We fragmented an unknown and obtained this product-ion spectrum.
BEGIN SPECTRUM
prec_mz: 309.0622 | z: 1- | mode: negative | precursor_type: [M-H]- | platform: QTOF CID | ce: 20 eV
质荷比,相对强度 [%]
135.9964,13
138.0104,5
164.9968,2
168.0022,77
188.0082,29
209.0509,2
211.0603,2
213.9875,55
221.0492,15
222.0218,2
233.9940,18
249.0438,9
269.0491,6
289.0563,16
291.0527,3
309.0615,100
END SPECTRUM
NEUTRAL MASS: 310.0696
PRECURSOR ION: C12H13ClF3N2O2-
FRAGMENTS: 289.0563 C12H12ClF2N2O2-; 249.0438 C12H10ClN2O2-; 233.9940 C9H4ClF3NO-; 221.0492 C11H10ClN2O-; 213.9875 C9H3ClF2NO-; 188.0082 C8H5ClF2N-; 168.0022 C8H4ClFN-; 135.9964 C7H3ClN-
NEUTRAL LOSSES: FH (hydrogen fluoride) to 289.0563
FORMULA: C12H14ClF3N2O2
RDBE: 5
GROUPS: alcohol, urea, benzene ring, trifluoromethyl, aryl chloride
SMILES: CN(CCO)C(=O)NC(c1ccc(Cl)cc1)C(F)(F)F
NAME: 1-[1-(4-chlorophenyl)-2,2,2-trifluoroethyl]-3-(2-hydroxyethyl)-3-methylurea
